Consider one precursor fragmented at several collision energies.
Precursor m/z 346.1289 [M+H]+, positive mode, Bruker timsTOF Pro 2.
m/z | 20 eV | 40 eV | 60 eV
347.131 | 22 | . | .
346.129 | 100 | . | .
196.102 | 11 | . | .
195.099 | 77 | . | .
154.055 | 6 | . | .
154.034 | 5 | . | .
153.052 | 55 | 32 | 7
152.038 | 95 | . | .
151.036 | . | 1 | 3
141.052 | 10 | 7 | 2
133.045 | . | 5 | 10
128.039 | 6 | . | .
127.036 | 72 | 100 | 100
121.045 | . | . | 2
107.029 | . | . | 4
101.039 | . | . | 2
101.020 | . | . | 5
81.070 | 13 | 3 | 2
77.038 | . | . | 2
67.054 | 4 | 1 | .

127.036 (C7H5F2+) becomes the base peak at high energy, while 346.129 (C16H22F2NO3S+) holds that role at low energy.
{"fragments": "195.099 C12H13F2+; 153.052 C9H7F2+; 152.038 C4H10NO3S+; 127.036 C7H5F2+; 81.070 C6H9+", "formula": "C16H21F2NO3S", "smiles": "CCS(=O)(=O)CC(=O)NCC1(c2c(F)cccc2F)CCCC1"}
